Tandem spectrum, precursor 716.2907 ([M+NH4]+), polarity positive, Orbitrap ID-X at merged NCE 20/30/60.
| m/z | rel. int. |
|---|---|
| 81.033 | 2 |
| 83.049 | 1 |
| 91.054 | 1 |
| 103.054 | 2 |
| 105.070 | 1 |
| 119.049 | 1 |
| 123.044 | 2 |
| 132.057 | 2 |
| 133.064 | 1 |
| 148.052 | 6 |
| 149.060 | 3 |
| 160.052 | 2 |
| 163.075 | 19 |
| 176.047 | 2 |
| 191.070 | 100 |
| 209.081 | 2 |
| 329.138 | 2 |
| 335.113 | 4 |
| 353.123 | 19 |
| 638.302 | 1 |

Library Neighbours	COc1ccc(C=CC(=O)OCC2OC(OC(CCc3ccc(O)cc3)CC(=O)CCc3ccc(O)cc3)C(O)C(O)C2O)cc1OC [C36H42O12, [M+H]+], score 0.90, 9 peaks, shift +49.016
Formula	C36H42O14
Precursor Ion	C36H46NO14+
Class	Diarylheptanoids / Linear diarylheptanoids
Smiles	COc1ccc(C=CC(=O)OCC2OC(OC(CCc3ccc(O)c(O)c3)CC(=O)CCc3ccc(O)c(O)c3)C(O)C(O)C2O)cc1OC
